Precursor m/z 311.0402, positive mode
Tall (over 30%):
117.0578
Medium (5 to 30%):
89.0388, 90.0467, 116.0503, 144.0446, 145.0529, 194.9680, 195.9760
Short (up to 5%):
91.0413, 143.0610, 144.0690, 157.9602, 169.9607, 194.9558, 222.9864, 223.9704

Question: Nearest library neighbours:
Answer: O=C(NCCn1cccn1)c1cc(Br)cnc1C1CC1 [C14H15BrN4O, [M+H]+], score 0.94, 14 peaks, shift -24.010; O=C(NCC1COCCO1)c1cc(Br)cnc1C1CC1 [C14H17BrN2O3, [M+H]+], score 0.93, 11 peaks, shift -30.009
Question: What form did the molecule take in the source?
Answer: [M+H]+
Question: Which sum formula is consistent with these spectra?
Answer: C13H15BrN2O2
Question: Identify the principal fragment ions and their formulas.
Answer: 195.9760 C8H7BrN+, 194.9680 C8H6BrN+, 169.9607 C6H5BrN+, 145.0529 C9H7NO+, 144.0690 C9H8N2+, 144.0446 C9H6NO+, 117.0578 C8H7N+, 116.0503 C8H6N+
Question: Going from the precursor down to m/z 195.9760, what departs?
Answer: C5H9NO2
Question: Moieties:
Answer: amide, alcohol, pyridine, aryl bromide
Question: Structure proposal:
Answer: C(C=C)(CO)NC(=O)c1cc(Br)cnc1C1CC1
Question: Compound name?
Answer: 5-bromo-2-cyclopropyl-N-[(2R)-1-hydroxybut-3-en-2-yl]pyridine-3-carboxamide
Question: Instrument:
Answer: Bruker timsTOF Pro 2
Question: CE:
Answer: 60 eV
Question: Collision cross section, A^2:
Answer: 164.7
